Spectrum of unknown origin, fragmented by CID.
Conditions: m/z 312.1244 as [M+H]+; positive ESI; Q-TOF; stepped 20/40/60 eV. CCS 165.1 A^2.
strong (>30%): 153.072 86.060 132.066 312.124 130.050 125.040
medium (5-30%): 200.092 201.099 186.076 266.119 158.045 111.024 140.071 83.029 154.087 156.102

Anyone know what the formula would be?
C15H18FNO5
State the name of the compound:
4-[2-(2-fluorophenoxy)butanoyl]morpholine-2-carboxylic acid
SMILES:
CCC(Oc1ccccc1F)C(=O)N1CCOC(C(=O)O)C1
